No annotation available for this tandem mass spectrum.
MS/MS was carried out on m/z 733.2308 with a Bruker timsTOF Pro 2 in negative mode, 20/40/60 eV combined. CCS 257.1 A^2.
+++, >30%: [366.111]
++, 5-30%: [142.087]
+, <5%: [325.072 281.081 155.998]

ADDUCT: [2M-H]-
FORMULA: C18H22ClNO5
RDBE: 8
SMILES: O=C(Cc1cc(Cl)c2c(c1)OCCCO2)NC1CCC(C(=O)O)CC1
